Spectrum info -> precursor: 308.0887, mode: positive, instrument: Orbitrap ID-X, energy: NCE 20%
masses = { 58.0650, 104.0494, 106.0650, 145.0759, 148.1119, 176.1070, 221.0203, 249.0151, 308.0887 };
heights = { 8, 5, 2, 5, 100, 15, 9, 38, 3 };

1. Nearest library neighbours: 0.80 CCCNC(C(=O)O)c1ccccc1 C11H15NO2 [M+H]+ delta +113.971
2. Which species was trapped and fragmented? [M+H]+
3. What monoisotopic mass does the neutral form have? 307.0813
4. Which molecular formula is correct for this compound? C14H17N3OS2
5. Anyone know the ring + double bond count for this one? 8
6. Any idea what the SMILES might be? Cc1nnc(SC(C(=O)NC(C)C)c2ccccc2)s1
